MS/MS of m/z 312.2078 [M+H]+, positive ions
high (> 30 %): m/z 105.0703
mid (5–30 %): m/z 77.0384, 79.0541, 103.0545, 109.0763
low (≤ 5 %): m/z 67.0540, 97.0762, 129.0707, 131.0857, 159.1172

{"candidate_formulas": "C19H25N3O (+2.4 ppm), C11H29N5O3S (+4.5 ppm), C15H31ClFNO2 (-7.1 ppm); 15 CHNOPSFCl formulas within 10 ppm", "formula": "C19H25N3O", "fragments": "109.0763 C6H9N2+; 105.0703 C8H9+; 103.0545 C8H7+; 97.0762 C5H9N2+; 79.0541 C6H7+; 77.0384 C6H5+", "rdbe": "9", "groups": "amide, benzene ring, imidazole", "smiles": "Cc1cccc(C2(C(=O)NCCc3nccn3C)CCCC2)c1", "instrument": "Bruker timsTOF Pro 2", "collision_energy": "60 eV", "ccs": "180.1"}
